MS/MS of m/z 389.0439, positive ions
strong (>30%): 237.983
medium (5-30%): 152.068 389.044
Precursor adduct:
[M+H]+
Candidate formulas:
C15H12ClF3N4OS (-1.6 ppm), C16H10FN4O5P (-1.7 ppm), C15H14FO9P (+1.7 ppm), C10H16Cl2FN6O3P (-4.2 ppm); 115 CHNOPSFCl formulas within 5 ppm
Elemental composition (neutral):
C15H12ClF3N4OS
Note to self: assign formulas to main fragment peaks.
237.983 C9H5ClN3OS+; 152.068 C6H9F3N+
What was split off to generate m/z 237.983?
C6H8F3N
Functional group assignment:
urea, piperidine, pyrrolidine, thiophene, pyrimidine, trifluoromethyl, aryl chloride
Connectivity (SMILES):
O=C(Nc1cnc(-c2ccc(Cl)s2)nc1)N1CC2CC2(C(F)(F)F)C1
Instrument:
Orbitrap ID-X
CE:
NCE 20
